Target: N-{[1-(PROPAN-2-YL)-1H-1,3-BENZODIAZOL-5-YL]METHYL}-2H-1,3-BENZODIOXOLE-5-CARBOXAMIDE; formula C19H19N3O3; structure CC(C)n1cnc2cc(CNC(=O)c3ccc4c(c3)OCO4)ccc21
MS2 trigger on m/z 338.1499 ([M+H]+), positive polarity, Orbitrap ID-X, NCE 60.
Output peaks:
119.0598 = 0.03
131.0598 = 1.00
132.0677 = 0.03
149.0228 = 0.06
173.1067 = 0.02
296.1030 = 0.07
